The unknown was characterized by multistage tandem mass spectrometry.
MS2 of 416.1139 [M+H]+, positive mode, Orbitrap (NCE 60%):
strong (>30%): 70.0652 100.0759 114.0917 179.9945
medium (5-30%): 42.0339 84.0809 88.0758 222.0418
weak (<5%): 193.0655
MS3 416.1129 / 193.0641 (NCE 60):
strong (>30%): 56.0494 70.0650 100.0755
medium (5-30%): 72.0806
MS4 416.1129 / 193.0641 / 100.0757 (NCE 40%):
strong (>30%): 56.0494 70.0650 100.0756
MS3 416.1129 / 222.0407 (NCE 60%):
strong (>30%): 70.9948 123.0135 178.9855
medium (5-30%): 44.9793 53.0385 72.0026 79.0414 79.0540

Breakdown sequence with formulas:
C17H26N3O3S3+, minus C11H13NS2 gives C6H13N2O3S+, minus CH3NO2S gives C5H10NO+
C17H26N3O3S3+, minus C6H14N2O3S gives C11H12NS2+
{"formula": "C17H25N3O3S3", "smiles": "C1COCCN1CCNS(=O)(=O)c1cc(-c2nc(CC(C)C)cs2)cs1", "name": "4-[4-(2-METHYLPROPYL)-1,3-THIAZOL-2-YL]-N-[2-(MORPHOLIN-4-YL)ETHYL]THIOPHENE-2-SULFONAMIDE"}
